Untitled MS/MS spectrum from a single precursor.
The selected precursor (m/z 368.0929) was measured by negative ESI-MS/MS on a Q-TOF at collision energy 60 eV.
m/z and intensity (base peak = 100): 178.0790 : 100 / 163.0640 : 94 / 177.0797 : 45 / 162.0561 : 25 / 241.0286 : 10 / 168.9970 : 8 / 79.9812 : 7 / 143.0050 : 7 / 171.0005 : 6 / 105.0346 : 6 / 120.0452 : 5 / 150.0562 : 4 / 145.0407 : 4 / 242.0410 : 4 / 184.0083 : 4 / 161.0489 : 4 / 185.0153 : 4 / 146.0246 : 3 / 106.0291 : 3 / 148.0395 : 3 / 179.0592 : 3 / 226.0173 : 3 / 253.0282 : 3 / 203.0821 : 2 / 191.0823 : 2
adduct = [M-H]-
formula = C15H19N3O6S
smiles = COc1ccc(S(=O)(=O)NC2CC(=O)N(C)C2=O)cc1C(=O)N(C)C
